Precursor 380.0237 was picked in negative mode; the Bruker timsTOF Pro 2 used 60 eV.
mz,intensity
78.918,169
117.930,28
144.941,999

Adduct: [M-H]-
Formula: C15H16BrN3O4
Precursor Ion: C15H15BrN3O4-
Fragments: 144.941 C3H2BrN2-; 78.918 Br-
Rdbe: 9
Smiles: O=C(O)C1CCCCN1C(=O)c1ccc(Cn2cc(Br)cn2)o1
